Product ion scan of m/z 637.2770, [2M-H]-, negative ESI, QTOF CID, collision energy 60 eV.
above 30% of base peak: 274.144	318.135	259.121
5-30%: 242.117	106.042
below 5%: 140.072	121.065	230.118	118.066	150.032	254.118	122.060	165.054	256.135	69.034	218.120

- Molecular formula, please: C17H21NO5
- Functional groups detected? carboxylic acid, amide, methoxy, benzene ring
- Structure, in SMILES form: COc1cc(C(=O)O)ccc1CCNC(=O)C1CC2CCC1O2
